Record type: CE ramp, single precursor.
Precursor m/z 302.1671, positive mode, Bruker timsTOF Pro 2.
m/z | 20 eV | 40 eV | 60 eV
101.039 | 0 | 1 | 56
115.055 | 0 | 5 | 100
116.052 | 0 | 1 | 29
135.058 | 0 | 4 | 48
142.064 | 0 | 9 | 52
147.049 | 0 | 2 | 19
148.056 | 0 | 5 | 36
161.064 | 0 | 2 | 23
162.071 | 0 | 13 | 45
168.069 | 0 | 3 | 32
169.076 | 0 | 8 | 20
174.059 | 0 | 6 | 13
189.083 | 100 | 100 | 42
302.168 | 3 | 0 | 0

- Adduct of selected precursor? [M+H]+
- Interpreted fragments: 189.083 C11H10FN2+, 174.059 C10H7FN2+, 169.076 C11H9N2+, 162.071 C10H9FN+, 161.064 C10H8FN+, 148.056 C9H7FN+, 147.049 C9H6FN+, 101.039 C8H5+
- Formula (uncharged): C17H20FN3O
- Can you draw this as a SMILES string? CC(NC(=O)C1(C)CCC1)c1ccc(-n2cccn2)c(F)c1
- Molecule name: N-[(1S)-1-[3-fluoro-4-(1H-pyrazol-1-yl)phenyl]ethyl]-1-methylcyclobutane-1-carboxamide
